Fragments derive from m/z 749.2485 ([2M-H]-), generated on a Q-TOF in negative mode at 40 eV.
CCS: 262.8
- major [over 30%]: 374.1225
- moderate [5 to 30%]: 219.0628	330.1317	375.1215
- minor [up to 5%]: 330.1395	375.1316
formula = C20H19F2NO4
smiles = c1cc(C(=O)N2CCCC(C(=O)O)C2)c(F)cc1-c1ccc(OC)cc1F
